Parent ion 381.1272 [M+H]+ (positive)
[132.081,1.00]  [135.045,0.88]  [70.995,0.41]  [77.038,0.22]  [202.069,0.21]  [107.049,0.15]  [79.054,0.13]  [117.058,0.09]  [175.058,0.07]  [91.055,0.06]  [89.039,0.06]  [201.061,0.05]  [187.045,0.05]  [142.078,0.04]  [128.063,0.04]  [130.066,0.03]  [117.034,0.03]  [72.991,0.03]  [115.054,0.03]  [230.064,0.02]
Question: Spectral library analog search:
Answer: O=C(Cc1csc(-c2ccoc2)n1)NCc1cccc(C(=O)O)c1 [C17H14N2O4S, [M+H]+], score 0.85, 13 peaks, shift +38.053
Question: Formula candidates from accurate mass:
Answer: C21H20N2O3S (+1.2 ppm), C16H23F3N2OS2 (-1.2 ppm), C22H21O4P (+5.7 ppm); 147 CHNOPSFCl formulas within 10 ppm
Question: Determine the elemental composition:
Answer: C21H20N2O3S
Question: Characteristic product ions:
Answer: 91.055 = benzyl/tropylium; 77.038 = phenyl
Question: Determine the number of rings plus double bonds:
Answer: 13
Question: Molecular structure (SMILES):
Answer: Cc1ccc(-c2nc(CC(=O)NCc3cccc(C(=O)O)c3)cs2)c(C)c1
Question: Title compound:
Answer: 3-({2-[2-(2,4-dimethylphenyl)-1,3-thiazol-4-yl]acetamido}methyl)benzoic acid
Question: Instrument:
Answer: Bruker timsTOF Pro 2
Question: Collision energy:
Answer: 60 eV
Question: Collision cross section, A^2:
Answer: 190.6
